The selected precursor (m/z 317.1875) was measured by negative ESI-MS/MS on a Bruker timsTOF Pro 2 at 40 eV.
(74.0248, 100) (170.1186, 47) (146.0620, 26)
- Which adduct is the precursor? [M-H]-
- Candidate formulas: C18H26N2O3 (+1.4 ppm), C16H31O4P (-3.8 ppm), C13H27ClN6O (+4.1 ppm), C18H29ClF2 (+6.9 ppm), C14H22N8O (+9.8 ppm); 17 CHNOPSFCl formulas within 10 ppm
- Which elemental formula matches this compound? C18H26N2O3
- Assign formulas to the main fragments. 170.1186 C9H16NO2-, 146.0620 C9H8NO-, 74.0248 C2H4NO2-
- Number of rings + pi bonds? 7
- SMILES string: CC1CCCC(OCC(=O)NC(Cc2ccccc2)C(N)=O)C1
- Structure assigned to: 2-{2-[(3-methylcyclohexyl)oxy]acetamido}-3-phenylpropanamide
